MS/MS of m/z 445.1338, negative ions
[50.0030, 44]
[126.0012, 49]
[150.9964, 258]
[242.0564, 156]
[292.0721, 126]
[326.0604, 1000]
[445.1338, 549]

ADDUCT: [M-H]-
NEUTRAL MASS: 446.1413
FORMULA: C24H22N4O3S
FRAGMENTS: 326.0604 C16H12N3O3S-; 150.9964 C6H3N2OS-; 50.0030 C3N-
SMILES: O=C(Nc1nc2c(s1)CN(Cc1ccccc1)CC2)c1cccc(N2C(=O)CCC2=O)c1
INSTRUMENT: Orbitrap ID-X
COLLISION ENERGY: stepped or merged NCE 20/45/60
